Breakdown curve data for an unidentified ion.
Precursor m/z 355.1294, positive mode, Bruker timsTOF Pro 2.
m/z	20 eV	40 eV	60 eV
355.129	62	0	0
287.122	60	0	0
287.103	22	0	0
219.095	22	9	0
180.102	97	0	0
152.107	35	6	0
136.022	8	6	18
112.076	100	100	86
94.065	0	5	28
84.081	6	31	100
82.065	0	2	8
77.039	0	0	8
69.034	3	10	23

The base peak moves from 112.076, C6H10NO+, at the lowest energy to 84.081, C5H10N+, at the highest.
ADDUCT	[M+H]+
FRAGMENTS	287.122 C16H19N2OS+; 287.103 C13H17F2N2OS+; 219.095 C12H15N2S+; 180.102 C10H14NO2+; 152.107 C9H14NO+; 136.022 C7H6NS+; 112.076 C6H10NO+; 94.065 C6H8N+
FORMULA	C17H20F2N2O2S
SMILES	O=C(Nc1ccccc1SC(F)F)C1CCN(C(=O)C2CC2)CC1
